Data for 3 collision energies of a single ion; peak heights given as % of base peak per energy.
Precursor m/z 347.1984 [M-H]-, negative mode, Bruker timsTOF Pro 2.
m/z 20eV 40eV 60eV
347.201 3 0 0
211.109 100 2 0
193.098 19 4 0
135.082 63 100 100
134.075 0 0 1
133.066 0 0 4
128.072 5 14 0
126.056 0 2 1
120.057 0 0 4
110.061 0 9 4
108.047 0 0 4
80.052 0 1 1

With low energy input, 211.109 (C10H15N2O3-) is the prominent product ion; with high energy input, 135.082 (C9H11O-) is.
FRAGMENTS	211.109 C10H15N2O3-; 193.098 C10H13N2O2-; 135.082 C9H11O-; 128.072 C6H10NO2-
FORMULA	C19H28N2O4
SMILES	Cc1cc(C)c(C)c(OCCC(=O)NCC2(C(N)=O)CCOCC2)c1
